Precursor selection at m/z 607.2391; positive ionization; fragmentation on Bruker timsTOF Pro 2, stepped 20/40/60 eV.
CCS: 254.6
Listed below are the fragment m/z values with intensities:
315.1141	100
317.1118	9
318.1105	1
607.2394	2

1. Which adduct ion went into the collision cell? [2M+Na]+
2. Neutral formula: C15H20N2O2S
3. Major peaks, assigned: 315.1141 C15H20N2NaO2S+
